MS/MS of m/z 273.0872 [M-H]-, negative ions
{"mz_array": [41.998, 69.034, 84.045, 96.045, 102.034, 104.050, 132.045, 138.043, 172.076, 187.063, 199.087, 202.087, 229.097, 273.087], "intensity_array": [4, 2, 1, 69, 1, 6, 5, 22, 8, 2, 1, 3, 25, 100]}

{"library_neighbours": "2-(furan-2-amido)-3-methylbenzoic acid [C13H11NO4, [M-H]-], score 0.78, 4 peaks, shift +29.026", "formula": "C14H14N2O4", "fragments": "229.097 C13H13N2O2-; 138.043 C6H6N2O2-; 96.045 C5H6NO-", "diagnostic_ions": "41.998 = cyanate", "groups": "carboxylic acid; amide; benzene ring", "smiles": "Cc1noc(C)c1C(=O)NCc1cccc(C(=O)O)c1", "instrument": "Orbitrap ID-X", "collision_energy": "NCE 20"}
